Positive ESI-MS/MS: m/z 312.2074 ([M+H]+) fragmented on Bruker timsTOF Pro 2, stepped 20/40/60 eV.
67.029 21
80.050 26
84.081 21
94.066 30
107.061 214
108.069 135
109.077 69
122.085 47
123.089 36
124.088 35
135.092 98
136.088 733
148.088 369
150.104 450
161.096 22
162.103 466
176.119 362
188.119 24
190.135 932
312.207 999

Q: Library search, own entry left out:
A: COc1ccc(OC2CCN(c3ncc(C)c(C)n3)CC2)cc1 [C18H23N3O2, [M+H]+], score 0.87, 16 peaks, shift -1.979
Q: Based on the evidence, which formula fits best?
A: C19H25N3O
Q: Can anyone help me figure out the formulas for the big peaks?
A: 190.135 C11H16N3+; 176.119 C10H14N3+; 162.103 C9H12N3+; 150.104 C8H12N3+; 148.088 C8H10N3+; 136.088 C7H10N3+; 108.069 C6H8N2+; 107.061 C6H7N2+
Q: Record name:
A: 2-[4-(2,6-dimethylphenoxy)piperidin-1-yl]-4,6-dimethylpyrimidine
Q: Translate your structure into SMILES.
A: c1ccc(C)c(OC2CCN(c3nc(C)cc(C)n3)CC2)c1C
